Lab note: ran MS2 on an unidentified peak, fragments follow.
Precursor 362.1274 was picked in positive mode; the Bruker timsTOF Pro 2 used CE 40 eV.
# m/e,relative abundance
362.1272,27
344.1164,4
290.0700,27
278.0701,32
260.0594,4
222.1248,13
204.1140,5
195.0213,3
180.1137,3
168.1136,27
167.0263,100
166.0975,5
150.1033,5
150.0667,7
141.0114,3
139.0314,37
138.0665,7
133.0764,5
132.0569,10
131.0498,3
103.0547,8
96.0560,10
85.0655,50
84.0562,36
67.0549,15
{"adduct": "[M+H]+", "formula": "C18H20ClN3O3", "name": "6-chloro-N-{1-[(oxolan-2-yl)methyl]-1H-pyrazol-4-yl}-3,4-dihydro-2H-1-benzopyran-3-carboxamide", "smiles": "O=C(Nc1cnn(CC2CCCO2)c1)C1COc2ccc(Cl)cc2C1"}
